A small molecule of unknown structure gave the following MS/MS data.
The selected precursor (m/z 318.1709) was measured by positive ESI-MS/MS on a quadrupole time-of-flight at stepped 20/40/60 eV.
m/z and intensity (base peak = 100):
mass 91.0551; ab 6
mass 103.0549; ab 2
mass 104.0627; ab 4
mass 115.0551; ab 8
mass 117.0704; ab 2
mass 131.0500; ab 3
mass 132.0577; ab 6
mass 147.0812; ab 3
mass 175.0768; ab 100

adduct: [M+H]+
formula: C18H23NO4
smiles: CCOC(=O)C1CCCN1C(=O)c1ccc(OC)c(C2CC2)c1
